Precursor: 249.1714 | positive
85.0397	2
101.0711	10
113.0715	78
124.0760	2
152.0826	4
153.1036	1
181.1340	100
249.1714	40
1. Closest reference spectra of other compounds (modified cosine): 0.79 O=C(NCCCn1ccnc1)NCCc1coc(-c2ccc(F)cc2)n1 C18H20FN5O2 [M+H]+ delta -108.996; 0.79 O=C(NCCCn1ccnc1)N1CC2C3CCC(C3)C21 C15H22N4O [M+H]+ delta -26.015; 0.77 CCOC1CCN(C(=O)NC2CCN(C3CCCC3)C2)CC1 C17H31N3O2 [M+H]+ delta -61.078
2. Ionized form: [M+H]+
3. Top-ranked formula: C13H20N4O
4. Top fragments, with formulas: 181.1340 C10H17N2O+; 152.0826 C7H10N3O+; 113.0715 C5H9N2O+; 101.0711 C4H9N2O+
5. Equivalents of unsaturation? 6
6. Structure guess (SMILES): O=C(NCCCn1ccnc1)N1CCC12CCC2
7. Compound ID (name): N-[3-(1H-imidazol-1-yl)propyl]-1-azaspiro[3.3]heptane-1-carboxamide
8. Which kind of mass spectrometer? Bruker timsTOF Pro 2
9. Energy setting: 20 eV
10. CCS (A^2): 163.0
